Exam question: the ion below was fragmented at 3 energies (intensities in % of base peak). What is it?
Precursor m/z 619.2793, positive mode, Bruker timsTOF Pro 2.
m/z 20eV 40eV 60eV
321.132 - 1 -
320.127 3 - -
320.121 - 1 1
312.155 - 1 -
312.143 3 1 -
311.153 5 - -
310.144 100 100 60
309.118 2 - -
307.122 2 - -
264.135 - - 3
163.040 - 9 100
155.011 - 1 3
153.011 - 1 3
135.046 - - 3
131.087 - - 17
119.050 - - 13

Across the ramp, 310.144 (C19H20NO3+) is the base peak at the low end and 163.040 (C9H7O3+) at the high end.
{"adduct": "[2M+H]+", "fragments": "310.144 C19H20NO3+, 163.040 C9H7O3+, 131.087 C10H11+, 119.050 C8H7O+", "formula": "C19H19NO3", "smiles": "c1cc(CC(=O)O)cc(C(=O)N2Cc3ccccc3CC2C)c1", "name": "2-[3-(3-methyl-1,2,3,4-tetrahydroisoquinoline-2-carbonyl)phenyl]acetic acid"}
